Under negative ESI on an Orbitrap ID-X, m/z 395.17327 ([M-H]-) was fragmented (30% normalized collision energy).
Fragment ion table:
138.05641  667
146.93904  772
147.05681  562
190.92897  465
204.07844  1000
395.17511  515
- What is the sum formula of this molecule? C21H24N4O4
- Connectivity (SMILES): Cc1ccc(-c2cc(C(=O)N(C)C3CCN(C(=O)c4cc(C)oc4C)C3)[nH]n2)o1
- Name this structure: N-[1-(2,5-dimethylfuran-3-carbonyl)pyrrolidin-3-yl]-N-methyl-3-(5-methylfuran-2-yl)-1H-pyrazole-5-carboxamide
